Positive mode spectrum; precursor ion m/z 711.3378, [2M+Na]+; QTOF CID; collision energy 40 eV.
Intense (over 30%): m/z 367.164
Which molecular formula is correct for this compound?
C19H24N2O4
Which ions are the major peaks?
367.164 C19H24N2NaO4+
